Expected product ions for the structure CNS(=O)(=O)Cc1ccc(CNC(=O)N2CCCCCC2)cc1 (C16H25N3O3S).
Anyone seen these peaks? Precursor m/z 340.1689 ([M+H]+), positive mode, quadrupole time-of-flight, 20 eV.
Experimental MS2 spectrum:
100.113 Th, 5.0 "C6H14N+" | 126.092 Th, 9.0 "C7H12NO+" | 245.165 Th, 100.0 "C15H21N2O+" | 340.170 Th, 17.3 "C16H26N3O3S+"
CCS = 181.2
